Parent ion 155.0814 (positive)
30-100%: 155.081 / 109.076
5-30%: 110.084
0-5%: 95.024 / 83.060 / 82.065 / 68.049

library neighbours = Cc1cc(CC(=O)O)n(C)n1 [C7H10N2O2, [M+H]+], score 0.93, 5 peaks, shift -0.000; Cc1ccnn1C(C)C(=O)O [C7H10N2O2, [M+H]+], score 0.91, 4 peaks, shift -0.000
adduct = [M+H]+
formula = C7H10N2O2
fragments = 110.084 C6H10N2+; 109.076 C6H9N2+
name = 2-(1-methyl-1H-pyrazol-5-yl)propanoic acid
smiles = CC(C(=O)O)c1ccnn1C
instrument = Orbitrap ID-X
collision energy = NCE 30
